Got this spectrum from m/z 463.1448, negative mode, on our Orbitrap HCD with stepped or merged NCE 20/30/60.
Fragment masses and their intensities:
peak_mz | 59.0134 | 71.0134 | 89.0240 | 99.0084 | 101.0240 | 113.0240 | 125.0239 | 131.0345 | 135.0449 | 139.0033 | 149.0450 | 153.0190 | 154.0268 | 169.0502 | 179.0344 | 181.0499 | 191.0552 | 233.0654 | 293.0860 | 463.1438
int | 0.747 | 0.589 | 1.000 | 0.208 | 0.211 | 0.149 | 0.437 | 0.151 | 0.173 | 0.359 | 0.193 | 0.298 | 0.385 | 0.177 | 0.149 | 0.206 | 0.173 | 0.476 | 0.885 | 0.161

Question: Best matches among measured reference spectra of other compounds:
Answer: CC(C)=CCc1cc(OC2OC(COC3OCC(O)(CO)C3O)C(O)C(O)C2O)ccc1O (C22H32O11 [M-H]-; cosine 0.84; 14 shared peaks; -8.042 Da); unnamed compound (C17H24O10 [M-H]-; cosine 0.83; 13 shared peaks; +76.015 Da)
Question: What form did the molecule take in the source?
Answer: [M-H]-
Question: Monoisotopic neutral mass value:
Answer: 464.1530
Question: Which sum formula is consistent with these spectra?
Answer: C19H28O13
Question: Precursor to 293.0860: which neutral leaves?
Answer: C8H10O4
Question: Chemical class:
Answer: Organooxygen compounds / Carbohydrates and carbohydrate conjugates
Question: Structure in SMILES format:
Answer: COc1cc(OC2OC(COC3OCC(O)(CO)C3O)C(O)C(O)C2O)cc(OC)c1O
